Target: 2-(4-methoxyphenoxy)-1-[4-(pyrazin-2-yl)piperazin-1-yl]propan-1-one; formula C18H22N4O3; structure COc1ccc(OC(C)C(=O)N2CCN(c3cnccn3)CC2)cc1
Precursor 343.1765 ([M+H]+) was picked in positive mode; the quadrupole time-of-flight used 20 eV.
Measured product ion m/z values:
[[343.1770,100] [165.1142,41] [151.0761,38] [191.1301,20] [220.1322,16] [163.0988,9] [219.1243,8] [121.0638,6] [122.0718,4] [120.0560,2] [325.1656,2]]
